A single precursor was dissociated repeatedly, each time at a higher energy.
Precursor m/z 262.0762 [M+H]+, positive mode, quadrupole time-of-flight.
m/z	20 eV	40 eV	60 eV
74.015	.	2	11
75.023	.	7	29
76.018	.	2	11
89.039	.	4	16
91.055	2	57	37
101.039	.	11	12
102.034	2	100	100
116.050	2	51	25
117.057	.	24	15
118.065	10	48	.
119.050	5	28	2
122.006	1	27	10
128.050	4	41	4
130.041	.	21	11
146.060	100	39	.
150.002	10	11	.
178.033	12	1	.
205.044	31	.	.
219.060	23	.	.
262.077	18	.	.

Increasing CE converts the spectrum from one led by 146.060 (C9H8NO+) to one led by 102.034 (C7H4N+).
Fragments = 178.033 C9H8NOS+; 146.060 C9H8NO+; 128.050 C9H6N+; 119.050 C8H7O+; 118.065 C8H8N+; 117.057 C8H7N+; 116.050 C8H6N+; 102.034 C7H4N+
Formula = C11H11N5OS
Smiles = Cn1nnnc1SCCOc1ccc(C#N)cc1
